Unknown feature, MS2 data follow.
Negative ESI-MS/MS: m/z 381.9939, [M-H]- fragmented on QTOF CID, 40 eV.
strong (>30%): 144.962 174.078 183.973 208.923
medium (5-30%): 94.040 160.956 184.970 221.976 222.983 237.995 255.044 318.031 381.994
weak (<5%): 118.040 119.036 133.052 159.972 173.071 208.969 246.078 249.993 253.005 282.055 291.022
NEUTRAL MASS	383.0011
PRECURSOR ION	C14H10Cl2N5O2S-
FRAGMENTS	208.923 C6H3Cl2O2S-; 174.078 C8H8N5-; 144.962 C6H3Cl2-
FORMULA	C14H11Cl2N5O2S
RDBE	11
GROUPS	aniline nitrogen; sulfonamide; benzene ring; pyrazole; pyrimidine; aryl chloride
SMILES	Cc1cc(NS(=O)(=O)c2cc(Cl)cc(Cl)c2)n(-c2ncccn2)n1
